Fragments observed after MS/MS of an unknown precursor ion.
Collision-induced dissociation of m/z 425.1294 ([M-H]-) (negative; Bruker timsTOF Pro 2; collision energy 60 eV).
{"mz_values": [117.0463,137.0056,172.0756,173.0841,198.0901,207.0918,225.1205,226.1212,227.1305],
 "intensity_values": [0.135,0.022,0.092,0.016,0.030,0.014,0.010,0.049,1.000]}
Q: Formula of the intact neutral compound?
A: C21H22N4O4S
Q: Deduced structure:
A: Cc1ccc(C(=O)O)cc1S(=O)(=O)Nc1cccc(-c2nnc3n2CCCCC3)c1
